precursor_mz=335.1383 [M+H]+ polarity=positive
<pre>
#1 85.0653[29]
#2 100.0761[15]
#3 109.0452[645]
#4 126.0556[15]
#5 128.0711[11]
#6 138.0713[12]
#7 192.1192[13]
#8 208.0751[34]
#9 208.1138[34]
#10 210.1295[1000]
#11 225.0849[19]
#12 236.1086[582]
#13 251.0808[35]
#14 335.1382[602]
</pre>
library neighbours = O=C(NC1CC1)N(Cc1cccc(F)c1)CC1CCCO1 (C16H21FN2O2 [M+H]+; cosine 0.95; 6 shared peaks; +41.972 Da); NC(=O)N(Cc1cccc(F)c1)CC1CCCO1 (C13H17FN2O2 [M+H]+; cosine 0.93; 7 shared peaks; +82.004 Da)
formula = C15H18F4N2O2
smiles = c1ccc(F)cc1CN(CC1CCCO1)C(=O)NCC(F)(F)F
instrument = Bruker timsTOF Pro 2
collision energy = 20 eV
ccs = 169.8
